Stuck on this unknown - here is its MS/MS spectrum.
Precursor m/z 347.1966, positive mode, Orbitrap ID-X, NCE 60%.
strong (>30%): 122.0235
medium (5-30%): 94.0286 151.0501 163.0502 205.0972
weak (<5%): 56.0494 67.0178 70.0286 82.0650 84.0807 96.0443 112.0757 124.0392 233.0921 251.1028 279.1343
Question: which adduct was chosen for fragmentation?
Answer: [M+H]+
Question: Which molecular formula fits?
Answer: C19H26N2O4
Question: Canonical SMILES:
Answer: c1cnc(OC2CCCC2)cc1C(=O)N1CCC(C(=O)OCC)CC1
